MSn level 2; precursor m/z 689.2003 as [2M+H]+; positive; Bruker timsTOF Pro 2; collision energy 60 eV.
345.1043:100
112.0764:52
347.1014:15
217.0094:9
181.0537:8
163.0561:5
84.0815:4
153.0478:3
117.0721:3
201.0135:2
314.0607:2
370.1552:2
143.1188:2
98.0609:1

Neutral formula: C15H21ClN2O3S
Characteristic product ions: 84.0815 = tetrahydropyridinium (piperidine type)
Putative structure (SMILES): CC(C)c1ccc(Cl)c(S(=O)(=O)NC2CCC(=O)N(C)C2)c1
